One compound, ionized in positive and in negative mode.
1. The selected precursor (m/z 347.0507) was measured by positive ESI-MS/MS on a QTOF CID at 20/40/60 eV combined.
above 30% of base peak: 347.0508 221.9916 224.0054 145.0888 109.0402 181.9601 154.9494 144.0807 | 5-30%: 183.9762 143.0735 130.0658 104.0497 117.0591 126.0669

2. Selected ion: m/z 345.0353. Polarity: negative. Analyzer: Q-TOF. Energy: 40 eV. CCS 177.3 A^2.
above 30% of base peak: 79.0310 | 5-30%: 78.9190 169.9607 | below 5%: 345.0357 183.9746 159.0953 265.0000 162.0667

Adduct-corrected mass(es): 346.0434 from 347.0507 as [M+H]+; 346.0426 from 345.0353 as [M-H]-.
{"formula": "C15H15BrN4O", "fragments": "from the [M-H]- precursor, 183.9746 C7H7BrN-; 169.9607 C6H5BrN-; 79.0310 C4H3N2-; 78.9190 Br-", "smiles": "O=C(NC1CCN(c2ccc(Br)cc2)C1)c1ccnnc1"}
